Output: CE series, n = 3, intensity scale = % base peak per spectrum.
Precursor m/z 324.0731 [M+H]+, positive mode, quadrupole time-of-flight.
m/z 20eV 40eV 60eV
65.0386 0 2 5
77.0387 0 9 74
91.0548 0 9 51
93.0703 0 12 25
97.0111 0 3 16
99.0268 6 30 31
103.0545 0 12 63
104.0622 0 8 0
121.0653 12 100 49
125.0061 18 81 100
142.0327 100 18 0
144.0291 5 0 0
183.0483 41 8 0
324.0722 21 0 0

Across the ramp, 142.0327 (C6H8NOS+) is the base peak at the low end and 125.0061 (C6H5OS+) at the high end.
{"fragments": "183.0483 C9H11O2S+; 142.0327 C6H8NOS+; 125.0061 C6H5OS+; 103.0545 C8H7+; 99.0268 C5H7S+; 97.0111 C5H5S+; 91.0548 C7H7+; 77.0387 C6H5+", "formula": "C15H17NO3S2", "smiles": "Cc1ccc(C(=O)NC(C)c2ccc(S(C)(=O)=O)cc2)s1"}
